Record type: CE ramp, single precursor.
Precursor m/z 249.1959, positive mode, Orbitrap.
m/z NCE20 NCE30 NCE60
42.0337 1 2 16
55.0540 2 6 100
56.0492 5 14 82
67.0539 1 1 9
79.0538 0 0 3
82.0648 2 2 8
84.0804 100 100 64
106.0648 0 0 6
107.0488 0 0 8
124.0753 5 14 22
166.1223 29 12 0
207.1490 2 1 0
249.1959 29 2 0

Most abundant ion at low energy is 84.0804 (C5H10N+); at high energy it is 55.0540 (C4H7+).
Ion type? [M+H]+
Main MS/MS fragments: 166.1223 C10H16NO+; 124.0753 C7H10NO+; 84.0804 C5H10N+; 56.0492 C3H6N+; 55.0540 C4H7+; 42.0337 C2H4N+
What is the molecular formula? C15H24N2O
Structure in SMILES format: c1(N)cc(C)c(C2CCNCC2)cc1OC(C)C
